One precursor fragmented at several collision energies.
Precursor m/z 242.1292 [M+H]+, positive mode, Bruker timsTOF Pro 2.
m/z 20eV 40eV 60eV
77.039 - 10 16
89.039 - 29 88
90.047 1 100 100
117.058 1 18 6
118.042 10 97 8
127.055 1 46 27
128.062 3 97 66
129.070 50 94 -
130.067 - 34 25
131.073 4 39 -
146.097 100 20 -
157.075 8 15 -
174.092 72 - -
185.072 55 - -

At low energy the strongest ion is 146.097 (C10H12N+), but at high energy 90.047 (C7H6+) outgrows it.
Q: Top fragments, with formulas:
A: 185.072 C11H9N2O+; 174.092 C11H12NO+; 157.075 C10H9N2+; 146.097 C10H12N+; 131.073 C9H9N+; 130.067 C9H8N+; 117.058 C8H7N+; 90.047 C7H6+
Q: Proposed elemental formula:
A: C14H15N3O
Q: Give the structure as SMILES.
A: O=C(NC1CC1)c1ccc(Cn2cccn2)cc1
